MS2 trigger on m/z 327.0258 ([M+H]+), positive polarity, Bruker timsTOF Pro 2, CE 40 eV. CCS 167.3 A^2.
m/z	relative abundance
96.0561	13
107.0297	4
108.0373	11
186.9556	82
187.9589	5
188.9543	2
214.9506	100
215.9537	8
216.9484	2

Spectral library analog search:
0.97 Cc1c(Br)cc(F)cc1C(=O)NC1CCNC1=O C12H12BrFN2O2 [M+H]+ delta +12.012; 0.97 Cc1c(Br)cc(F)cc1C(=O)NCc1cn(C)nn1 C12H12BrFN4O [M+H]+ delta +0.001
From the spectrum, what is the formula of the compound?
C12H12BrFN4O
Q: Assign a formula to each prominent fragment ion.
214.9506 C8H5BrFO+; 186.9556 C7H5BrF+; 108.0373 C7H5F+; 107.0297 C7H4F+; 96.0561 C4H6N3+
Propose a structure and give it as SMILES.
Cc1c(Br)cc(F)cc1C(=O)NC(C)c1nc[nH]n1
